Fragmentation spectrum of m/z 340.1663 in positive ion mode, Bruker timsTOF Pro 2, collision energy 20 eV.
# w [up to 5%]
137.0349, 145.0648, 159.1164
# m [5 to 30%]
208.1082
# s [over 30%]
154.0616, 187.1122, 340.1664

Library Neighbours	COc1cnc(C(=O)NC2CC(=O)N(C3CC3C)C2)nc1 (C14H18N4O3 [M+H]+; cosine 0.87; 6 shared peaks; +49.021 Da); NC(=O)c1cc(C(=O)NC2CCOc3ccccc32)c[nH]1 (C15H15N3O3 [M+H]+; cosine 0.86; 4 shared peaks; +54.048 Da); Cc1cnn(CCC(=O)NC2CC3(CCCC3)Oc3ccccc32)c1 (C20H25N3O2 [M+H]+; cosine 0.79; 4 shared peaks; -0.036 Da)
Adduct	[M+H]+
Candidate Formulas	C10H23FN7O3P (+1.8 ppm), C19H21N3O3 (+2.2 ppm), C17H23F2N3S (+2.8 ppm); 44 CHNOPSFCl formulas within 10 ppm
Formula	C19H21N3O3
Precursor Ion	C19H22N3O3+
Fragments	208.1082 C10H14N3O2+; 187.1122 C13H15O+; 154.0616 C6H8N3O2+
Name	1-methyl-N-[2-methyl-1-(3-methyl-1-benzofuran-2-yl)propyl]-6-oxo-1,6-dihydropyridazine-3-carboxamide
Smiles	Cc1c(C(NC(=O)c2ccc(=O)n(C)n2)C(C)C)oc2ccccc12
